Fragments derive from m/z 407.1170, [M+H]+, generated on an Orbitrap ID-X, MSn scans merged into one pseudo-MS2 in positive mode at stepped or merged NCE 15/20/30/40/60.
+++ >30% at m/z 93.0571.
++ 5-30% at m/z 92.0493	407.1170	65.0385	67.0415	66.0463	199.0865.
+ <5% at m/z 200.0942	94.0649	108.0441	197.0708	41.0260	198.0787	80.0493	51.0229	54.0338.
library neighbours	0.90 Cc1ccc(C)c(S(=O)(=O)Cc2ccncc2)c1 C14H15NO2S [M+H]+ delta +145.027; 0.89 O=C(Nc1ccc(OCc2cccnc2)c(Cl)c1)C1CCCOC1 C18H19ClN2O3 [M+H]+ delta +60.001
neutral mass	406.1100
candidate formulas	C11H16F2N10O3S (+0.4 ppm), C21H18N4O3S (-0.6 ppm), C29H14N2O (-2.2 ppm), C20H22O7S (+2.7 ppm), C18H25ClFO5P (-3.7 ppm); 96 CHNOPSFCl formulas within 5 ppm
formula	C21H18N4O3S
smiles	O=S(=O)(Nc1ccc(OCc2ccncc2)cc1)c1cnn(-c2ccccc2)c1
name	1-phenyl-N-{4-[(pyridin-4-yl)methoxy]phenyl}-1H-pyrazole-4-sulfonamide
